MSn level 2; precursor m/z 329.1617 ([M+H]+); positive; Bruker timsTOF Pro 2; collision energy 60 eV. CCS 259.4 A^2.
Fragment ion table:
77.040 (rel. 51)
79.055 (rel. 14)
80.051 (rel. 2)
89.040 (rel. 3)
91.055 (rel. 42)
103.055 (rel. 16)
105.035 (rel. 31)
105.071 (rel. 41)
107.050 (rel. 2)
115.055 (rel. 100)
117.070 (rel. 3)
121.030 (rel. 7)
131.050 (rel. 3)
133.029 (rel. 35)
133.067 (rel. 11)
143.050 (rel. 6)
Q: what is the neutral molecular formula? C17H20N4O3. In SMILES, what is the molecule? COC1CN(C(=O)c2ccccc2OC2CC2)CC1c1c[nH]nn1.
